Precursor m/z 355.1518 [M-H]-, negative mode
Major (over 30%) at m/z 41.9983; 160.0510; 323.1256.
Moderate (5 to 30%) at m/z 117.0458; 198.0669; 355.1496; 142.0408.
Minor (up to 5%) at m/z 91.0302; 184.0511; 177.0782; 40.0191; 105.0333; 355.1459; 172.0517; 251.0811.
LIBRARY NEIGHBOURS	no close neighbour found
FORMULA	C17H20N6O3
FRAGMENTS	323.1256 C16H15N6O2-; 198.0669 C11H8N3O-; 160.0510 C8H6N3O-; 117.0458 C7H5N2-; 41.9983 CNO-
DIAGNOSTIC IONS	41.9983 = cyanate
SMILES	CCn1c(C2CC(OC)CN2C(=O)c2ccc3nccn3c2)n[nH]c1=O
INSTRUMENT	Orbitrap ID-X, MSn scans merged into one pseudo-MS2
COLLISION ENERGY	merged NCE 15/20/40/60
